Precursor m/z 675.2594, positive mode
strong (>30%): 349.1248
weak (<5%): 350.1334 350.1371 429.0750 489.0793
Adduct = [2M+Na]+
Neutral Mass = 326.1354
Formula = C15H17F3N4O
Fragments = 349.1248 C15H17F3N4NaO+
Instrument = Bruker timsTOF Pro 2
Collision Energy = 20 eV
Ccs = 242.0
